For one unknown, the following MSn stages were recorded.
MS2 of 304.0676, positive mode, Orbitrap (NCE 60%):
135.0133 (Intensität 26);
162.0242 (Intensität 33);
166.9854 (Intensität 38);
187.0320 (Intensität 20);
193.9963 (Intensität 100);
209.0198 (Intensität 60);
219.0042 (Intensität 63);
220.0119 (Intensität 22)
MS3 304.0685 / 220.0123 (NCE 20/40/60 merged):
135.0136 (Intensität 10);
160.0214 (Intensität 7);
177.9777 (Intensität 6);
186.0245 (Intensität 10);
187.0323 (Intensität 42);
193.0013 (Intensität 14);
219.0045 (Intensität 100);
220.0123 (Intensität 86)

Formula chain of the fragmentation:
C13H14N5S2+, minus C3H6N3 gives C10H8N2S2+
adduct	[M+H]+
formula	C13H13N5S2
name	4-(methylsulfanyl)-2-[3-(2H-1,2,3-triazol-2-yl)azetidin-1-yl]-1,3-benzothiazole
smiles	CSc1cccc2sc(N3CC(n4nccn4)C3)nc12
